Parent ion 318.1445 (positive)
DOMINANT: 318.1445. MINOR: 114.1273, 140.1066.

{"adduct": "[M+H]+", "formula": "C14H21F2N3OS", "fragments": "140.1066 C8H14NO+", "smiles": "CC1CCCN(C(=O)Cc2csc(NCC(F)F)n2)C1C", "name": "2-{2-[(2,2-difluoroethyl)amino]-1,3-thiazol-4-yl}-1-(2,3-dimethylpiperidin-1-yl)ethan-1-one", "instrument": "Orbitrap ID-X", "collision_energy": "NCE 15%"}
